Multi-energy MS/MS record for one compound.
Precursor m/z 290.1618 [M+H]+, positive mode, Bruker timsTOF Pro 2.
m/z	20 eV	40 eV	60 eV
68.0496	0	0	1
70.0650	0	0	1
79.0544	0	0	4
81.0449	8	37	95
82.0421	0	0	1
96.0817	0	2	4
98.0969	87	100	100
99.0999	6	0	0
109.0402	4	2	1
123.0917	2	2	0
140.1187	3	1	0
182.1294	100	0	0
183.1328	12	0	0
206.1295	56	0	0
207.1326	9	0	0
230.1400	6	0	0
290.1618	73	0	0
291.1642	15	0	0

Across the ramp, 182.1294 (C9H16N3O+) is the base peak at the low end and 98.0969 (C6H12N+) at the high end.
Q: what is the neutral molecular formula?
C14H19N5O2
Any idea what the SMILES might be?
Cc1nc(C2CCCCCN2C(=O)Cc2ccn[nH]2)no1
